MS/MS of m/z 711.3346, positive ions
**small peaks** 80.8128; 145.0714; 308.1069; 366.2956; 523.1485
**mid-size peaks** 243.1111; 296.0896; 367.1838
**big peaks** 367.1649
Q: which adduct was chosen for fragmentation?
[2M+Na]+
Predicted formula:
C19H24N2O4
Structure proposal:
N1(C(CNC(=O)COc2ccc(OC)cc2)c2ccco2)CCCC1
MS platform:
Bruker timsTOF Pro 2
CE:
40 eV
Collision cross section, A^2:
271.4
